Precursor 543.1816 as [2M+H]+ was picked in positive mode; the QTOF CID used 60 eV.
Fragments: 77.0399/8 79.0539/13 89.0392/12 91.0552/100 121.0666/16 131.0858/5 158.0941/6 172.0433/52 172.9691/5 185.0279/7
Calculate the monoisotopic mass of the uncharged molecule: 271.0878. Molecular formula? C12H17NO4S. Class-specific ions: 91.0552 = benzyl/tropylium, 77.0399 = phenyl. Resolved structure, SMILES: COCc1cccc(S(=O)(=O)NC2CCOC2)c1.
